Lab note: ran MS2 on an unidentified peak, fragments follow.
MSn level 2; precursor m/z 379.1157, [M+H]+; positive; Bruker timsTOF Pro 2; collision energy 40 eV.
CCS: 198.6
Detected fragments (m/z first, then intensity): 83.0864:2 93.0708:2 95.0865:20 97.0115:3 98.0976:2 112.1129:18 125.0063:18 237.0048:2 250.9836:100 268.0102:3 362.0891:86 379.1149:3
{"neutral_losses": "H3N (ammonia) to 362.0891", "formula": "C18H22N2O3S2", "smiles": "CC1CCCN(C(=O)c2ccc(S(=O)(=O)c3ccccc3)s2)C1CN"}
